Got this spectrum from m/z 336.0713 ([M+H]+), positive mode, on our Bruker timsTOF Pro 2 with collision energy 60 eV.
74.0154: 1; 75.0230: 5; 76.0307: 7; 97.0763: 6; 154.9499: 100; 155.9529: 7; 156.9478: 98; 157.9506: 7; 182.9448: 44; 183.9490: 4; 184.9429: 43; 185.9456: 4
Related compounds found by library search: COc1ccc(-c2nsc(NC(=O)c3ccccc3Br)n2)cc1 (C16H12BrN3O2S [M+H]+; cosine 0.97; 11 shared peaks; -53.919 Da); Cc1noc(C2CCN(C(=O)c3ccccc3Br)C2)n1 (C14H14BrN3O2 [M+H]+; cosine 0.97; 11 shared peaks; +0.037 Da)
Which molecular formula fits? C15H18BrN3O
Fragment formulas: 182.9448 C7H4BrO+, 154.9499 C6H4Br+, 97.0763 C5H9N2+, 76.0307 C6H4+, 75.0230 C6H3+
Number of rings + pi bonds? 8
Can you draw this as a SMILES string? Brc1cccc(C(=O)NCC(C)n2nc(C)cc2C)c1
